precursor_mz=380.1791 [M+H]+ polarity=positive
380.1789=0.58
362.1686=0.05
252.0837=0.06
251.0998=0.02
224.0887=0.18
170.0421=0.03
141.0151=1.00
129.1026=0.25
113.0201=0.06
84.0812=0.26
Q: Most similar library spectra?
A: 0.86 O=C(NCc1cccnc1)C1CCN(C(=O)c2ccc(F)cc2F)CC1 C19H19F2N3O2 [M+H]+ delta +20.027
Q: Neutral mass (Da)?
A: 379.1707
Q: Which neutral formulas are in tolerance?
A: C16H24F3N3O4 (-0.2 ppm), C19H23F2N3O3 (+2.8 ppm), C15H19F2N9O (+9.9 ppm); 77 CHNOPSFCl formulas within 10 ppm
Q: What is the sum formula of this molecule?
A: C19H23F2N3O3
Q: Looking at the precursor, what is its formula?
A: C19H24F2N3O3+
Q: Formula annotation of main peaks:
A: 362.1686 C19H22F2N3O2+; 252.0837 C13H12F2NO2+; 224.0887 C12H12F2NO+; 170.0421 C8H6F2NO+; 141.0151 C7H3F2O+; 129.1026 C6H13N2O+; 113.0201 C6H3F2+; 84.0812 C5H10N+
Q: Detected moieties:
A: amide; lactam; benzene ring; piperidine; aryl fluoride
Q: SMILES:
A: O=C(NC1CCCCNC1=O)C1CCN(C(=O)c2ccc(F)cc2F)CC1
Q: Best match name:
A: 1-(2,4-difluorobenzoyl)-N-(2-oxoazepan-3-yl)piperidine-4-carboxamide
Q: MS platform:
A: Bruker timsTOF Pro 2
Q: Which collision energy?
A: stepped 20/40/60 eV
Q: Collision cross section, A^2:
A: 182.9
